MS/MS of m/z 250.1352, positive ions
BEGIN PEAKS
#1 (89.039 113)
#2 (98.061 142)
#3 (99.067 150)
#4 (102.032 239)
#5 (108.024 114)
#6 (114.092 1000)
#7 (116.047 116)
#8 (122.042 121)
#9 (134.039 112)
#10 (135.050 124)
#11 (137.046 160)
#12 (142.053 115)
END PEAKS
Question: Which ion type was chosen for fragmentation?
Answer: [M+H]+
Question: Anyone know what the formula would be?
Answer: C13H16FN3O
Question: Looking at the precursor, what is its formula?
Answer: C13H17FN3O+
Question: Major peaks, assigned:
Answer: 114.092 C6H12NO+; 102.032 C7H4N+; 99.067 C5H9NO+
Question: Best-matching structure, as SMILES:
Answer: CC(C)C(=O)NCCNc1ccc(C#N)cc1F
Question: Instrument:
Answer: Bruker timsTOF Pro 2
Question: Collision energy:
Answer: 60 eV
Question: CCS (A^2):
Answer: 161.5
